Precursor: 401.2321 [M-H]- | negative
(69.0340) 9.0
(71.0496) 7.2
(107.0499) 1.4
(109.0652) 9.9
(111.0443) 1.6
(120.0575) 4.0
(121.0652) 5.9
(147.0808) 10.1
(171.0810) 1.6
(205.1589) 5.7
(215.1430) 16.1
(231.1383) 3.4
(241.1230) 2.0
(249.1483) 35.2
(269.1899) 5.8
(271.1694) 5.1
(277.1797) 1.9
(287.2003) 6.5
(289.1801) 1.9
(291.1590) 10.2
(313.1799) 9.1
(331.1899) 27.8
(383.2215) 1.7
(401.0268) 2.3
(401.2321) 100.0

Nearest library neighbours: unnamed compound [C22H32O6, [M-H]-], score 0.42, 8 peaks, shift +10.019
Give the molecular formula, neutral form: C24H34O5
Assigned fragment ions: 331.1899 C20H27O4-, 249.1483 C15H21O3-, 215.1430 C15H19O-
RDBE: 8
Identify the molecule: dehydrocholic acid
What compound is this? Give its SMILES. CC(CCC(=O)O)C1CCC2C3C(=O)CC4CC(=O)CCC4(C)C3CC(=O)C12C
Instrument: Orbitrap ID-X
CE: merged NCE 20/45/60
